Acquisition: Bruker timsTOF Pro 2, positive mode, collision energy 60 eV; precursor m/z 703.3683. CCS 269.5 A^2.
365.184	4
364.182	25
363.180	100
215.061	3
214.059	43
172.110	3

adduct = [2M+Na]+
formula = C19H24N4O2
precursor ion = C38H48N8NaO4+
fragments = 363.180 C19H24N4NaO2+; 214.059 C9H9N3NaO2+; 172.110 C10H15NNa+
smiles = CC(C)N(Cc1ccccc1)C(=O)NCCNC(=O)c1cccnc1
